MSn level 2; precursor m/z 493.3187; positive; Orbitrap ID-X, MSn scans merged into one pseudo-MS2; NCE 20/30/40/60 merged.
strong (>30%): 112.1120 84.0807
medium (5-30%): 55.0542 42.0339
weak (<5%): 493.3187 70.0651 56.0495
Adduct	[M+H]+
Candidate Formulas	C29H40F4N2 (-2.7 ppm), C29H40N4O3 (+2.8 ppm), C26H44N4O3S (-4.0 ppm); 48 CHNOPSFCl formulas within 5 ppm
Formula	C29H40N4O3
Fragments	112.1120 C7H14N+, 84.0807 C5H10N+, 55.0542 C4H7+, 42.0339 C2H4N+
Diagnostic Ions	84.0807 = tetrahydropyridinium (piperidine type)
Smiles	COc1cc2c(NCC3CCN(C)CC3)cc(-c3ccc(C)o3)nc2cc1OCCCN1CCCC1
